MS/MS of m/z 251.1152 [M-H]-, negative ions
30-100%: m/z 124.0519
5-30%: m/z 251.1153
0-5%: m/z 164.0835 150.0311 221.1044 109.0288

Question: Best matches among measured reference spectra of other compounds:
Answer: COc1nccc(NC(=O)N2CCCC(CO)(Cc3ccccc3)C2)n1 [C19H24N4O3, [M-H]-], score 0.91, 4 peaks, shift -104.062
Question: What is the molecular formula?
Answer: C11H16N4O3
Question: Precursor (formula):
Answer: C11H15N4O3-
Question: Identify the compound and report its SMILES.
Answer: COc1nccc(NC(=O)N(CCO)C2CC2)n1
Question: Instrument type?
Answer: Bruker timsTOF Pro 2
Question: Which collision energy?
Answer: 20 eV
Question: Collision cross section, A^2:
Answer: 157.8
